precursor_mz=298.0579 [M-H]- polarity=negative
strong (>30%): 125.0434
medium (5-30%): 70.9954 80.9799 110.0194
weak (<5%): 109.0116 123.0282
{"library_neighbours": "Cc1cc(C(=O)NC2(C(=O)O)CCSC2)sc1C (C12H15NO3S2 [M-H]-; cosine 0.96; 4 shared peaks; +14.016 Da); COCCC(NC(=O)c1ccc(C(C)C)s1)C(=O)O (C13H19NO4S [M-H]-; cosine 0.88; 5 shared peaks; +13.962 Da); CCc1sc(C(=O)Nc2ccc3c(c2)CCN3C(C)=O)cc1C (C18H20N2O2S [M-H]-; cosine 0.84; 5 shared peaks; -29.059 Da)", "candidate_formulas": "C13H17NO3S2 (+0.6 ppm), C6H14F4N3O4P (-2.1 ppm), C8H12F3N5O2S (-4.0 ppm), C14H5N9 (-5.4 ppm); 43 CHNOPSFCl formulas within 10 ppm", "formula": "C13H17NO3S2", "fragments": "125.0434 C7H9S-, 110.0194 C6H6S-, 109.0116 C6H5S-, 80.9799 C4HS-, 70.9954 C3H3S-", "smiles": "CCc1sc(C(=O)NC2(C(=O)O)CCSC2)cc1C", "instrument": "Bruker timsTOF Pro 2", "collision_energy": "60 eV", "ccs": "176.5"}
